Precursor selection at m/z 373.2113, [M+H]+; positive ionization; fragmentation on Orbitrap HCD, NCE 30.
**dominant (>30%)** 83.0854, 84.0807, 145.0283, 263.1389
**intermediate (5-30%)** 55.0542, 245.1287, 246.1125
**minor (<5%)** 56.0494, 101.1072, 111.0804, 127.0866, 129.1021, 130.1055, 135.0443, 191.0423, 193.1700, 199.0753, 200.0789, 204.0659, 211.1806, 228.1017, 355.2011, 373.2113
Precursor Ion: C21H29N2O4+
Diagnostic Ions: 84.0807 = tetrahydropyridinium (piperidine type)
Formula: C21H28N2O4
Groups: carboxylic acid, amide, benzene ring, piperidine
Smiles: O=C(O)c1ccc(CC(=O)N2CCC(NC(=O)C3CCCCC3)CC2)cc1
